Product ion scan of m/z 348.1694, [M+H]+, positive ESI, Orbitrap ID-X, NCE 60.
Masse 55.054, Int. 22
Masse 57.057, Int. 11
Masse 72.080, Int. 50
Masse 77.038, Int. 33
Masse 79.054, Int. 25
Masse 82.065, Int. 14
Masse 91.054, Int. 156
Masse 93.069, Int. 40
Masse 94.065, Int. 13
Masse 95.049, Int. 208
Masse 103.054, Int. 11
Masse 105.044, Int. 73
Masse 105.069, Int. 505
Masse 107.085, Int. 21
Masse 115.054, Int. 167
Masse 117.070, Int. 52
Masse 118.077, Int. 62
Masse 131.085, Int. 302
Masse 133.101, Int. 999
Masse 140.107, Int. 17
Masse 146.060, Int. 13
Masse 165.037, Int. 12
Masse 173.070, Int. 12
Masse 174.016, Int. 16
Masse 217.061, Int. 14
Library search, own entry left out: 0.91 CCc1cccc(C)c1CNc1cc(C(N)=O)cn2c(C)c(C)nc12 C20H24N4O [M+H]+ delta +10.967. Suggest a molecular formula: C21H21N3O2. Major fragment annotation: 133.101 C10H13+; 131.085 C10H11+; 115.054 C9H7+; 105.069 C8H9+; 91.054 C7H7+. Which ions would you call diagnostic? 91.054 = benzyl/tropylium; 77.038 = phenyl. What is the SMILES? Cc1cc(C)cc(C(C)NC(=O)c2ccc(=O)n(-c3ccccc3)n2)c1.
